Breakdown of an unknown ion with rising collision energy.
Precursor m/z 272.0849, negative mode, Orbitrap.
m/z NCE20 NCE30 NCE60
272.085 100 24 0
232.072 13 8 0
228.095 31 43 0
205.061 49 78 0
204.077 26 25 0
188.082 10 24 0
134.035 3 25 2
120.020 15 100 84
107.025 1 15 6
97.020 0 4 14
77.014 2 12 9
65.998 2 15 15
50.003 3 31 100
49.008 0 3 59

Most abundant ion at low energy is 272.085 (C11H12F2N3O3-); at high energy it is 50.003 (C3N-).
ADDUCT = [M-H]-
FRAGMENTS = 232.072 C11H10N3O3-; 228.095 C10H12F2N3O-; 205.061 C10H9N2O3-; 204.077 C10H10N3O2-; 188.082 C10H10N3O-; 134.035 C6H4N3O-; 120.020 C5H2N3O-; 107.025 C5H3N2O-
FORMULA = C11H13F2N3O3
SMILES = O=C(O)C1CCCN(C(=O)c2cnn(C(F)F)c2)C1
